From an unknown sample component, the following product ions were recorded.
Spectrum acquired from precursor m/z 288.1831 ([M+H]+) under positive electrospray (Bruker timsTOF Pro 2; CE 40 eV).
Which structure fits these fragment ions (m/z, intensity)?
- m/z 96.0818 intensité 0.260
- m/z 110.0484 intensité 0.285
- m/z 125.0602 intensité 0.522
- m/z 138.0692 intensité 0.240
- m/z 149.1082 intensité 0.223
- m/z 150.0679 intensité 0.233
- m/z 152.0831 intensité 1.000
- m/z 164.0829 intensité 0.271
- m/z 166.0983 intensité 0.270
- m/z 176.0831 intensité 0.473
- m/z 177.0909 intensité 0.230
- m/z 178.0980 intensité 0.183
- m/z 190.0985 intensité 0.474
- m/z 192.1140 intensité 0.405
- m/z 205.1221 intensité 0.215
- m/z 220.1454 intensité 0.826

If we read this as [M+H]+, the neutral should be 288.1831 - 1.0073 = 287.1758 Da.
Within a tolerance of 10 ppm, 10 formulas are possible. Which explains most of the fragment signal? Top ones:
C12H22FN5O2 +0.2 ppm, 46%
C13H26N3O2P -1.5 ppm, 50%
C7H23ClFN9 +3.2 ppm, 53%
C15H21N5O +4.2 ppm, 88%
C12H25N5OS -7.5 ppm, 33%
m/z 205.1221 -> C11H15N3O+ (from C15H21N5O); no match within C7H23ClFN9.
Assigned: C15H21N5O; ppm error +4.2; rings + double bonds 8.
With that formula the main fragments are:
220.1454 C12H18N3O+, loss of C3H4N2
192.1140 C10H14N3O+, loss of C5H8N2
190.0985 C10H12N3O+, loss of C5H10N2
176.0831 C9H10N3O+, loss of C6H12N2
166.0983 C8H12N3O+, loss of C7H10N2
164.0829 C8H10N3O+, loss of C7H12N2
152.0831 C7H10N3O+, loss of C8H12N2
125.0602 C5H7N3O+, loss of C10H15N2
96.0818 C6H10N+, loss of C9H12N4O
Fragment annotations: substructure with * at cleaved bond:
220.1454 *CC1CCN(c2ncnc(C)c2OC)CC1
96.0818 *CC1CCN(*)CC1
Record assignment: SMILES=COc1c(C)ncnc1N1CCC(Cn2cccn2)CC1; formula=C15H21N5O
